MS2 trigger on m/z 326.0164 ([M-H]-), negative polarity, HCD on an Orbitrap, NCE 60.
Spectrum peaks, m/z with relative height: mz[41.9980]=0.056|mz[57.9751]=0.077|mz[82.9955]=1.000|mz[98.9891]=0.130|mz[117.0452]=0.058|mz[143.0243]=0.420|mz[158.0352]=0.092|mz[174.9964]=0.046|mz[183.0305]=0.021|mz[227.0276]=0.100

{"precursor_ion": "C14H8N5OS2-", "diagnostic_ions": "41.9980 = cyanate", "formula": "C14H9N5OS2", "rdbe": "13", "groups": "amide; benzene ring; thiophene", "smiles": "c1csc(C(=O)Nc2ccc(-c3nn4cnnc4s3)cc2)c1"}
